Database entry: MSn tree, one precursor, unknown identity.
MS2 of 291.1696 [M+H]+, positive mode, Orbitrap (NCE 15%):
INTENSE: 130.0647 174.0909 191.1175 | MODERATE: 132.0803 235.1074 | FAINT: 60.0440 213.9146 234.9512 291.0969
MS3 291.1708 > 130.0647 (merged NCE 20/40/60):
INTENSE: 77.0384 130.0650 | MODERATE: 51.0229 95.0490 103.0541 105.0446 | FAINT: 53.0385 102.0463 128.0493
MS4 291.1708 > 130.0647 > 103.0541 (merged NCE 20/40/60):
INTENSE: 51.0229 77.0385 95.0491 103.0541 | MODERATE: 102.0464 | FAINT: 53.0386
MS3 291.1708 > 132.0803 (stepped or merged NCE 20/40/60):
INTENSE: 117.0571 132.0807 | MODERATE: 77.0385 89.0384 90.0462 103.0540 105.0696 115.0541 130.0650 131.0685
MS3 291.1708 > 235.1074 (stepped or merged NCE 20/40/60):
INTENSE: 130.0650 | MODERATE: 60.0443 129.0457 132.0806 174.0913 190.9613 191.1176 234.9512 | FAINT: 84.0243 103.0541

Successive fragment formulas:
C16H23N2O3+ -(C7H15NO3)-> C9H8N+ -(CHN)-> C8H7+
C16H23N2O3+ -(C7H13NO3)-> C9H10N+
C16H23N2O3+ -(C4H8)-> C12H15N2O3+
Q: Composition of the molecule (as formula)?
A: C16H22N2O3
Q: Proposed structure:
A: O(C(=O)NC(CO)Cc1c[nH]c2ccccc12)C(C)(C)C
Q: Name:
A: Boc-d-tryptophanol
